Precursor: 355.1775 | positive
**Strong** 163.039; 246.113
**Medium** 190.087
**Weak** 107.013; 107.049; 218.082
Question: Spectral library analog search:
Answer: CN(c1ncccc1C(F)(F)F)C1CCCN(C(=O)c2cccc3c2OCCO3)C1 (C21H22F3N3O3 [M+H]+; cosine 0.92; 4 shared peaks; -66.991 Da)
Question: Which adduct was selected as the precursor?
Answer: [M+H]+
Question: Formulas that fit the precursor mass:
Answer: C19H22N4O3 (+2.9 ppm), C13H23N8O2P (+5.8 ppm), C16H26N4O3S (-6.6 ppm); 52 CHNOPSFCl formulas within 10 ppm
Question: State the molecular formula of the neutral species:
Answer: C19H22N4O3
Question: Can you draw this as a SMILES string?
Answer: O=C(c1cccc2c1OCCO2)N1CCCC1Cn1cc(C2CC2)nn1
Question: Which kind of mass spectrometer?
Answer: Bruker timsTOF Pro 2
Question: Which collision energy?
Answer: 40 eV
Question: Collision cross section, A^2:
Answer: 179.9
